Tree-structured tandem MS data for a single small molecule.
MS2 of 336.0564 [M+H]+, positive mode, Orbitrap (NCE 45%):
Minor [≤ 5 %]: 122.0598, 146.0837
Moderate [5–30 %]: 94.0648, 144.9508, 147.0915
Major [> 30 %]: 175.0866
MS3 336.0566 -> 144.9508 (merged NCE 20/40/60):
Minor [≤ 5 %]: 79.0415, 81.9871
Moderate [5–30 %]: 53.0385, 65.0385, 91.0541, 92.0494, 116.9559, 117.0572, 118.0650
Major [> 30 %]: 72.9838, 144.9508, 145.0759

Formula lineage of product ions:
C15H15ClN3O2S+ -(C10H13N3O)-> C5H2ClOS+
{"formula": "C15H14ClN3O2S", "smiles": "Cn1cc(-c2ccco2)nc1CCNC(=O)c1ccc(Cl)s1"}
